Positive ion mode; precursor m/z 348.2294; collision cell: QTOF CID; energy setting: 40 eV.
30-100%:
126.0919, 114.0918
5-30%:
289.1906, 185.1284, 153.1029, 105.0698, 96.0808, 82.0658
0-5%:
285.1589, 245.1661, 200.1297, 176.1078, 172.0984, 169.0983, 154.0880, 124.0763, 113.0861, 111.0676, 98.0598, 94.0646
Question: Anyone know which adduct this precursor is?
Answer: [M+H]+
Question: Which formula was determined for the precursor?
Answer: C19H30N3O3+
Question: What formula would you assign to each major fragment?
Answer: 289.1906 C17H25N2O2+; 185.1284 C9H17N2O2+; 153.1029 C8H13N2O+; 126.0919 C7H12NO+; 114.0918 C6H12NO+; 105.0698 C8H9+; 96.0808 C6H10N+; 82.0658 C5H8N+
Question: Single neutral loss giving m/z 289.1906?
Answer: C2H5NO
Question: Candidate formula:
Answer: C19H29N3O3
Question: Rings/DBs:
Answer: 7
Question: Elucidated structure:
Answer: COCC1(C(=O)NC)CCCN1CC(=O)N(C)Cc1ccccc1C
